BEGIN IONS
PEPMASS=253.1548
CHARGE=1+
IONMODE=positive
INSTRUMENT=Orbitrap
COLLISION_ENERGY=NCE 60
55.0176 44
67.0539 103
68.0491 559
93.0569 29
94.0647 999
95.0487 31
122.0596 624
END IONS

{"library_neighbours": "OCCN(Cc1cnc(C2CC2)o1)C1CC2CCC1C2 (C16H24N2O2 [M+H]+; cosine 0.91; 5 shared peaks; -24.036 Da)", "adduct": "[M+H]+", "neutral_mass": "252.1474", "formula": "C13H20N2O3", "fragments": "122.0596 C7H8NO+, 94.0647 C6H8N+, 68.0491 C4H6N+, 67.0539 C5H7+, 55.0176 C3H3O+", "rdbe": "5", "smiles": "OCC1CN(Cc2cnc(C3CC3)o2)CCC1O"}
